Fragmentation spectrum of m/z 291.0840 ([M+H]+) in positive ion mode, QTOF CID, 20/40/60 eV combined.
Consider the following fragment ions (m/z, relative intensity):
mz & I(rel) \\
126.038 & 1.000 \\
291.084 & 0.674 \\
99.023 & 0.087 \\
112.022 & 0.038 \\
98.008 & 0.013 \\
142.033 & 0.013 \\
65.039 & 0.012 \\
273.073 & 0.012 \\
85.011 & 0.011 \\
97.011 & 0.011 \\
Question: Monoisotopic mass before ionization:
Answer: 290.0759
Question: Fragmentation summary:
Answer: 126.038 C6H8NS+, 112.022 C5H6NS+
Question: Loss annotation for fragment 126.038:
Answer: C5H11NO3S
Question: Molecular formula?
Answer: C11H18N2O3S2
Question: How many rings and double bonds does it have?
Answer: 4
Question: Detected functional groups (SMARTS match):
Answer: alcohol; sulfonamide; piperidine; thiazole
Question: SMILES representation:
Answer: Cc1ncsc1CCS(=O)(=O)N1CCC(O)CC1
